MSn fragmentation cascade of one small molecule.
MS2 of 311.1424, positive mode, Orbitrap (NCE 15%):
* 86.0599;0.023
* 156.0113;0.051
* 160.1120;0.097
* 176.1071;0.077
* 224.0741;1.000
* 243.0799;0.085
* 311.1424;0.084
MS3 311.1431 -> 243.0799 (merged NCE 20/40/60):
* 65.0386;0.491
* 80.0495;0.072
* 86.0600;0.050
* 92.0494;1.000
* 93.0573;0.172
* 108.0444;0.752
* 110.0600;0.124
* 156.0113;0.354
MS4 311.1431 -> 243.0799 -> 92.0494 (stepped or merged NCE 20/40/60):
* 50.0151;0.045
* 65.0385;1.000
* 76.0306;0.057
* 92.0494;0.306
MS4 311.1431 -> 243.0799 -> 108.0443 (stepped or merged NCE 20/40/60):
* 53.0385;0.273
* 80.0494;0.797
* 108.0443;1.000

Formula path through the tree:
C15H23N2O3S+ -(C5H8)-> C10H15N2O3S+ -(C4H9NO3S)-> C6H6N+
What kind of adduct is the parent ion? [M+H]+
So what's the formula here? C15H22N2O3S
Structure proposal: O=S(=O)(c1ccc(NC2CCCC2)cc1)N1CCOCC1
